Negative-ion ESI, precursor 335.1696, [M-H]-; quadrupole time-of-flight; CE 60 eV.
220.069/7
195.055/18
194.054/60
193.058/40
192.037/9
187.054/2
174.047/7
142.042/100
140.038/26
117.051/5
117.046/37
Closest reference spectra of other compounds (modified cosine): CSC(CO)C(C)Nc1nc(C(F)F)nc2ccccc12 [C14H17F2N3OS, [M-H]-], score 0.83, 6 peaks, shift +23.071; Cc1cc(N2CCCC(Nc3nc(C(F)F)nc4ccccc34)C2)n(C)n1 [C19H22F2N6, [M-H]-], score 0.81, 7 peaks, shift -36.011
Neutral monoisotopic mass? 336.1762
Elemental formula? C17H22F2N4O
Annotated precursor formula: C17H21F2N4O-
Top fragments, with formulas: 220.069 C11H8F2N3-; 194.054 C9H6F2N3-; 193.058 C10H7F2N2-; 192.037 C9H4F2N3-; 174.047 C9H5FN3-; 140.038 C9H4N2-
In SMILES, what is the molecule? CC1(C)CN(CCNc2nc(C(F)F)nc3ccccc23)CCO1
